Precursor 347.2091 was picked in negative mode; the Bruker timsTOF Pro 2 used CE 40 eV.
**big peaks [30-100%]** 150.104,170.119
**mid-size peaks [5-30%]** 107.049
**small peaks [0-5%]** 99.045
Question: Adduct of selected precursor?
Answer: [M-H]-
Question: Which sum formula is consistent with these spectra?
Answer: C18H28N4O3
Question: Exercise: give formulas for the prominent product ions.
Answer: 170.119 C9H16NO2-, 150.104 C8H12N3-, 107.049 C7H7O-
Question: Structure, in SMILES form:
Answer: CC(C)Cc1ncc(NC(=O)NC(C)C2CC(C(=O)O)C2(C)C)cn1
